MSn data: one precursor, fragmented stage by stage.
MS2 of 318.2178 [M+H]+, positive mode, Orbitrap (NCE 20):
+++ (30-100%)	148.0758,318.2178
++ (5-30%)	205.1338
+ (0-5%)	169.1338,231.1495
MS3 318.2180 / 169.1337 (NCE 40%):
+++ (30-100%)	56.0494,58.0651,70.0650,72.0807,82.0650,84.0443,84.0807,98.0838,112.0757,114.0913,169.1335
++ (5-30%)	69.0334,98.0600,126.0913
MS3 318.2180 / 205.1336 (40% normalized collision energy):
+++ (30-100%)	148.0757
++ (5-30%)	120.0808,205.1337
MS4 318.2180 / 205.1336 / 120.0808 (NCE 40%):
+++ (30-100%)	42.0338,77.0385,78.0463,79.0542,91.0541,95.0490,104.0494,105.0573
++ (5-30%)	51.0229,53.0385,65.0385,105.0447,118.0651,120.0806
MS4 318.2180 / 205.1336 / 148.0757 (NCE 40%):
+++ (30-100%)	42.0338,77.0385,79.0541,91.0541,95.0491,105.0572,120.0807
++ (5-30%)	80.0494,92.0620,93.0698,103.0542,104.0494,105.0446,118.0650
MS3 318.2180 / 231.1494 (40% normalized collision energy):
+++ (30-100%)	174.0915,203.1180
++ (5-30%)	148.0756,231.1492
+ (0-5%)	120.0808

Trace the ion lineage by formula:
C18H28N3O2+, minus C9H11NO gives C9H17N2O+
C18H28N3O2+, minus C6H11NO gives C12H17N2O+, minus C4H7NO gives C8H10N+
C18H28N3O2+, minus C6H11NO gives C12H17N2O+, minus C3H7N gives C9H10NO+
C18H28N3O2+, minus C4H9NO gives C14H19N2O+
Question: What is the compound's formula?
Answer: C18H27N3O2
Question: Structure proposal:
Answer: CN(C)c1cccc(C(=O)N2CCCN(C3CCOC3)CC2)c1
